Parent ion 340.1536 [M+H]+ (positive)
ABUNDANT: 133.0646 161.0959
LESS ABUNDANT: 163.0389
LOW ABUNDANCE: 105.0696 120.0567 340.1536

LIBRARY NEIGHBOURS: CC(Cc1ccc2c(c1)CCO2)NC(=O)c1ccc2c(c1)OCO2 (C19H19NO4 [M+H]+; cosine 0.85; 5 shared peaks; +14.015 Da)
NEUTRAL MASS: 339.1471
FORMULA: C20H21NO4
FRAGMENTS: 163.0389 C9H7O3+, 161.0959 C11H13O+, 133.0646 C9H9O+
SMILES: COC(=O)c1ccc(C(=O)NC(C)Cc2ccc3c(c2)CCO3)cc1
NAME: methyl 4-((1-(2,3-dihydrobenzofuran-5-yl)propan-2-yl)carbamoyl)benzoate
INSTRUMENT: Orbitrap ID-X
COLLISION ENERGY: merged NCE 20/30/60
